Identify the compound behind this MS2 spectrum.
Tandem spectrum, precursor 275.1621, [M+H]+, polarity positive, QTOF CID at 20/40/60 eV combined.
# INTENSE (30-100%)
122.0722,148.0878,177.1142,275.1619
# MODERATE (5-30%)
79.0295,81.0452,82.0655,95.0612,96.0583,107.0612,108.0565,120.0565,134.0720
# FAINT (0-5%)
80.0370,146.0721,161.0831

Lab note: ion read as [M+H]+, so M = 275.1621 - 1.0073 = 274.1548 Da.
Formula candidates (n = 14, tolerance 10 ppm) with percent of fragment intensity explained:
C10H19FN6O2 -1.9 ppm, 44%
C13H18N6O +2.2 ppm, 100%
C11H23N4O2P -3.8 ppm, 44%
C13H18N6O explains the most fragment signal, so it is taken as the formula (+2.2 ppm, 8 rings plus double bonds).
The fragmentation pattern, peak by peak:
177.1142 C9H13N4+, loss of C4H6N2O
148.0878 C8H10N3+, loss of C5H9N3O
122.0722 C6H8N3+, loss of C7H11N3O
108.0565 C5H6N3+, loss of C8H13N3O
95.0612 C5H7N2+, loss of C8H12N4O
Substructures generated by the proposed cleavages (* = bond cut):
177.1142 *CN1CCN(c2ccncn2)CC1
148.0878 *CCN(CC*)c1ccncn1
95.0612 *CN1CCN(*)CC1
Everything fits C1CN(c2ccncn2)CCN1Cc1noc(CC)n1, a C13H18N6O molecule.
